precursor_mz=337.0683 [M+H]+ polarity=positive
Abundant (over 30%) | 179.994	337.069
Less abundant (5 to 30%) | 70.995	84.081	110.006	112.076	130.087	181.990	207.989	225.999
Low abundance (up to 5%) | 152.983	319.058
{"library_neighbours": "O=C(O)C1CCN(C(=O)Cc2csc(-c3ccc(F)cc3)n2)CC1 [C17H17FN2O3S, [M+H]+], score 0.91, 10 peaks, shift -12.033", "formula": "C15H16N2O3S2", "fragments": "319.058 C15H15N2O2S2+, 207.989 C9H6NOS2+, 179.994 C8H6NS2+, 130.087 C6H12NO2+, 112.076 C6H10NO+, 110.006 C5H4NS+, 84.081 C5H10N+", "smiles": "O=C(O)C1CCCN(C(=O)Cc2csc(-c3cccs3)n2)C1", "instrument": "Bruker timsTOF Pro 2", "collision_energy": "20/40/60 eV combined", "ccs": "174.9"}
